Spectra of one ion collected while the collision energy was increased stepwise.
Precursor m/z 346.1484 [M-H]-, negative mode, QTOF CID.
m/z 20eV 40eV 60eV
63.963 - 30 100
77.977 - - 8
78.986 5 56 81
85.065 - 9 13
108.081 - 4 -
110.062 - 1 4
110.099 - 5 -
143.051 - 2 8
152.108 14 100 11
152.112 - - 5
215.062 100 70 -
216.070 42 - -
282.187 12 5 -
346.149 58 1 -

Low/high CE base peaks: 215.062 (C9H13NO3S-) / 63.963 (O2S-).
Fragment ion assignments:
216.070 C9H14NO3S-; 215.062 C9H13NO3S-; 152.108 C9H14NO-; 78.986 CH3O2S-; 63.963 O2S-
Molecular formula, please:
C19H25NO3S
Q: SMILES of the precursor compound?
c1cccc2c1C(S(=O)(=O)CC(=O)NC(C1CC1)C1CC1)CCC2
